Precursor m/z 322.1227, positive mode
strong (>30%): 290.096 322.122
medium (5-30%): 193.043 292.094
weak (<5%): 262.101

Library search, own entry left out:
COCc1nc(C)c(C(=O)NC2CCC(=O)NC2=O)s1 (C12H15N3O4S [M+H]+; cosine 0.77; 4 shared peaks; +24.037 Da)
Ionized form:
[M+H]+
Best-fit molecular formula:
C15H19N3O3S
Which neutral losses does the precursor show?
CH4O (methanol) to 290.096
Structural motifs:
amide, methoxy, pyrrolidine, thiophene, pyrimidine
Best-matching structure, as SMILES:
COCc1nc(OC)c2c(C)c(C(=O)N3CCCC3)sc2n1
Record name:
1-[4-methoxy-2-(methoxymethyl)-5-methylthieno[2,3-d]pyrimidine-6-carbonyl]pyrrolidine
MS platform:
Bruker timsTOF Pro 2
Which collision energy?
20 eV
CCS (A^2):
177.4
